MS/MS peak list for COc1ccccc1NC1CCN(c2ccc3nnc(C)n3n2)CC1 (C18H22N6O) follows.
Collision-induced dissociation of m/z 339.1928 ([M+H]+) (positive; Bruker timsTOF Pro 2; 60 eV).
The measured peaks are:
162.078	999	C7H8N5+
135.067	722	C6H7N4+
134.062	482	C8H8NO+
216.125	431	C11H14N5+
133.053	334	C6H5N4+
146.061	255	C9H8NO+
176.094	227	C8H10N5+
120.045	189	C7H6NO+
